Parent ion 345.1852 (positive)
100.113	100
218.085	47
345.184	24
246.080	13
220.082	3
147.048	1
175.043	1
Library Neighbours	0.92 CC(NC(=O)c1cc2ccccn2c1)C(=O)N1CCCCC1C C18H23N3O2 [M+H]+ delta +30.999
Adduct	[M+H]+
Neutral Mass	344.1770
Formula	C16H28N2O4S
Smiles	CC(NC(=O)C1(S(C)(=O)=O)CCCC1)C(=O)N1CCCCC1C
Instrument	Bruker timsTOF Pro 2
Collision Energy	20 eV
Ccs	178.0
